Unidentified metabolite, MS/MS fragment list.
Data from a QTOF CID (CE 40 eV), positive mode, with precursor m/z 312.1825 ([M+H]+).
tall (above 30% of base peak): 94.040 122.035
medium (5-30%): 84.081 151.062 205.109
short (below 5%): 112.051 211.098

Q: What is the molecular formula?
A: C17H21N5O
Q: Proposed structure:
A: Cc1ccc(NC2CCN(C(=O)c3nccnc3N)CC2)cc1
